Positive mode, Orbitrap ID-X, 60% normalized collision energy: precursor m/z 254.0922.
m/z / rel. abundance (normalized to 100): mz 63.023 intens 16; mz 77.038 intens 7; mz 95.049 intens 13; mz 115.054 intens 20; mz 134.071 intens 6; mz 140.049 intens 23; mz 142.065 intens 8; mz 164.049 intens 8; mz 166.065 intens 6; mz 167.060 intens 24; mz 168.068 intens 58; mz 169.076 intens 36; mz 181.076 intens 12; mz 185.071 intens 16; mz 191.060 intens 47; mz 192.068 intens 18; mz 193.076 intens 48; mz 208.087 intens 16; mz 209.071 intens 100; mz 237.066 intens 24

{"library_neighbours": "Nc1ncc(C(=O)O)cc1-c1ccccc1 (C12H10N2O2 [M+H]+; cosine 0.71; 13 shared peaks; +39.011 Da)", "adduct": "[M+H]+", "candidate_formulas": "C14H11N3O2 (-0.8 ppm), C11H15ClF3N (+1.6 ppm), C9H14F3N3S (-4.5 ppm), C8H17Cl2N5 (-4.7 ppm); 8 CHNOPSFCl formulas within 5 ppm", "formula": "C14H11N3O2", "fragments": "237.066 C14H9N2O2+, 208.087 C13H10N3+, 193.076 C13H9N2+, 192.068 C13H8N2+, 191.060 C13H7N2+, 134.071 C7H8N3+, 77.038 C6H5+", "diagnostic_ions": "77.038 = phenyl", "rdbe": "11", "smiles": "Cc1nn(-c2ccccc2)c2ncc(C(=O)O)cc12"}
